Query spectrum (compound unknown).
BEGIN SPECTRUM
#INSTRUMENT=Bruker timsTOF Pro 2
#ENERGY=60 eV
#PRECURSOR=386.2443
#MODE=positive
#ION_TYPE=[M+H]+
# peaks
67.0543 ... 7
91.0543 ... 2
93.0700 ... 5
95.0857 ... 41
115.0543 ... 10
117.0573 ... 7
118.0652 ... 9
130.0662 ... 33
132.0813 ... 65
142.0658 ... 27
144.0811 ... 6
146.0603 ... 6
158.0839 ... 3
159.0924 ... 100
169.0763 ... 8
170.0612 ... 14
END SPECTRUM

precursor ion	C22H32N3O3+
fragments	159.0924 C10H11N2+; 132.0813 C9H10N+; 95.0857 C7H11+
diagnostic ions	159.0924 = tryptophan immonium; 130.0662 = indolylmethyl (quinolinium)
formula	C22H31N3O3
rdbe	9
name	N-[2-(2-hydroxyethyl)cyclopentyl]-3-(1H-indol-3-yl)-2-(2-methylpropanamido)propanamide
smiles	C(Cc1c[nH]c2ccccc12)(NC(=O)C(C)C)C(=O)NC1CCCC1CCO
